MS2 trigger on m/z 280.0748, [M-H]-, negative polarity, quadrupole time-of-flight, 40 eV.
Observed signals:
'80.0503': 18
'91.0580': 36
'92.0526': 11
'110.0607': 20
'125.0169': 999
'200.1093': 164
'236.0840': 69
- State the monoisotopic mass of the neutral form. 281.0819
- Calculated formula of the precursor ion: C14H15ClNO3-
- List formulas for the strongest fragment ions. 236.0840 C13H15ClNO-, 200.1093 C13H14NO-, 125.0169 C7H6Cl-
- Calculated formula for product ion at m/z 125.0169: C7H6Cl-
- Which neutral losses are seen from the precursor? CO2 (carbon dioxide) to 236.0840
- Proposed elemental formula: C14H16ClNO3
- What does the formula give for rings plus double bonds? 7
- Functional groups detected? carboxylic acid; amide; benzene ring; aryl chloride
- Inferred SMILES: Cc1cc(C(=O)NC2(C(=O)O)CCCC2)ccc1Cl
